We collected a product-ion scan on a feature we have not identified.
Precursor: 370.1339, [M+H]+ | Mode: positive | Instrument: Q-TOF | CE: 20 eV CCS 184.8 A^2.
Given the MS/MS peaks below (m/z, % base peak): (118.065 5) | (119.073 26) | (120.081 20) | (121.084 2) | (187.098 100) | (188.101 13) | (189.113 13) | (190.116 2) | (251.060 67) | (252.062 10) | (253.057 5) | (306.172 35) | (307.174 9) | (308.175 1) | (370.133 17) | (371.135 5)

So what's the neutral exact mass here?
369.1259
Fragment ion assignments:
251.060 C10H11N4O2S+, 189.113 C10H13N4+, 187.098 C10H11N4+, 120.081 C8H10N+, 119.073 C8H9N+
What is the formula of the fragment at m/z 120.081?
C8H10N+
State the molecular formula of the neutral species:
C18H19N5O2S
Present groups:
aniline nitrogen, nitrile, sulfonamide, benzene ring, piperidine
Structure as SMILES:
N#Cc1ccc(N2CCCC(S(=O)(=O)N3CCc4ccccc43)C2)nn1
